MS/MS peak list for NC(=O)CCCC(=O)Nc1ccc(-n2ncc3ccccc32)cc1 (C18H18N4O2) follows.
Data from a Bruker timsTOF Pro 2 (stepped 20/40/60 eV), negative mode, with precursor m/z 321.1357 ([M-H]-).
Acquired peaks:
70.0298 = 4 C3H4NO- / 102.0349 = 20 C7H4N- / 105.0461 = 2 / 112.0407 = 21 C5H6NO2- / 208.0882 = 100 C13H10N3- / 321.1363 = 5 C18H17N4O2-
